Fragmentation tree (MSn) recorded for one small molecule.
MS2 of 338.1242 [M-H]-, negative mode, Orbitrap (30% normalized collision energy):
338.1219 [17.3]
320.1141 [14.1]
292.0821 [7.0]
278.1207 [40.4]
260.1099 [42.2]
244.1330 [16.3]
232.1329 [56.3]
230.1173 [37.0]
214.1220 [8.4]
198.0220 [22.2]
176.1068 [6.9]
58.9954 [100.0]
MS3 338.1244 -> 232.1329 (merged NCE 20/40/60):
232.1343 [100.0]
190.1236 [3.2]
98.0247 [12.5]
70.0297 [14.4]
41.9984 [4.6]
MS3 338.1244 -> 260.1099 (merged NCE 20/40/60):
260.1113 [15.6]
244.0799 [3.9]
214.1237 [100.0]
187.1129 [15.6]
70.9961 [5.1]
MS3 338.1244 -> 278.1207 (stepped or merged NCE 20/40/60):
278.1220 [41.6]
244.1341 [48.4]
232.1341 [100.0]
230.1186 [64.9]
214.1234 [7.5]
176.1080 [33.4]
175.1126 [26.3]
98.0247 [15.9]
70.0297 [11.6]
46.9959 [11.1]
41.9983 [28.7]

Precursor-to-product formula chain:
C17H24NO2S2- -(C3H6S2)-> C14H18NO2-
C17H24NO2S2- -(C2H6OS)-> C15H18NOS-
C17H24NO2S2- -(C2H4S)-> C15H20NO2S-
formula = C17H25NO2S2
smiles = CC(C)(C)c1ccc(C(=O)NCC2(O)CSCCSC2)cc1
